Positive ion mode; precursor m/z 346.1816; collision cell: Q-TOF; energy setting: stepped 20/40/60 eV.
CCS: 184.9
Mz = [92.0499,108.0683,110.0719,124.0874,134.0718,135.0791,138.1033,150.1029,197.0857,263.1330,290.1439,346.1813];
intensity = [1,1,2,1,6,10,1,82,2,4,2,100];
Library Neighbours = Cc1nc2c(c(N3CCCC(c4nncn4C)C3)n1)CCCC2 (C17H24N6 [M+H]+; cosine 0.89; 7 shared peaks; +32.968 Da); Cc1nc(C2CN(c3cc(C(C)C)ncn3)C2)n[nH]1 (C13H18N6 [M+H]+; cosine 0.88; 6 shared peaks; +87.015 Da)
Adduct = [M+H]+
Neutral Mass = 345.1736
Formula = C16H23N7S
Fragments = 263.1330 C13H19N4S+; 150.1029 C8H12N3+; 135.0791 C7H9N3+; 134.0718 C7H8N3+
Smiles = Cn1cnnc1C1CCCN(c2cc(N3CCSCC3)ncn2)C1
